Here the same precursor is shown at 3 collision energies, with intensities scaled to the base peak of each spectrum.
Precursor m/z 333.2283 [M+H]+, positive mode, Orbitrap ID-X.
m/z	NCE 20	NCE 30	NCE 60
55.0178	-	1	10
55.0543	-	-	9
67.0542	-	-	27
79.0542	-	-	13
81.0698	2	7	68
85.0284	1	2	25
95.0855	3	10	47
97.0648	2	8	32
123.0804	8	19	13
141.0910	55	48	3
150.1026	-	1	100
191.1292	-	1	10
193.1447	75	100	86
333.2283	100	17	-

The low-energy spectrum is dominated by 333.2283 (C18H29N4O2+), the high-energy spectrum by 150.1026 (C8H12N3+).
- Formula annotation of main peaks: 193.1447 C10H17N4+, 150.1026 C8H12N3+, 141.0910 C8H13O2+, 123.0804 C8H11O+, 97.0648 C6H9O+, 95.0855 C7H11+, 85.0284 C4H5O2+, 81.0698 C6H9+
- What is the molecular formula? C18H28N4O2
- Structure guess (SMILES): O=C(CCC1CCCCO1)N1CCN(c2cc(C3CC3)[nH]n2)CC1
